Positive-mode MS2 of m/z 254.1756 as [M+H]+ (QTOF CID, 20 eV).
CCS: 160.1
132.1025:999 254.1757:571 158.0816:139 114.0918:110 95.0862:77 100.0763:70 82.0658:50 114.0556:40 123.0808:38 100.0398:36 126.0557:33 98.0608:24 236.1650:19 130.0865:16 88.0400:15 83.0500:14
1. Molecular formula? C14H23NO3
2. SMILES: COC1CC(CO)N(C(=O)CC2=CCCCC2)C1
